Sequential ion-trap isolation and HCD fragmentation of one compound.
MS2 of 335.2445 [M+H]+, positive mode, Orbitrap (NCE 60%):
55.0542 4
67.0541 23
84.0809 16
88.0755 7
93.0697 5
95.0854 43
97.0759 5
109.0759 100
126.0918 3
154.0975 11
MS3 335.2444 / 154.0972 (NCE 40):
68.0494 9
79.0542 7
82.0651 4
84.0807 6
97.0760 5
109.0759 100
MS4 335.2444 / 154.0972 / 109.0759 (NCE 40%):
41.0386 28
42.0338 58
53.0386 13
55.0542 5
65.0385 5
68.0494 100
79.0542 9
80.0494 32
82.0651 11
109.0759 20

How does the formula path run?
C18H31N4O2+, minus C11H19NO gives C7H12N3O+, minus CH3NO gives C6H9N2+
Give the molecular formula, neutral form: C18H30N4O2
Best-matching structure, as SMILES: Cc1cc(C)n(CC(=O)NCC2(N3CCOCC3)CCCCC2)n1
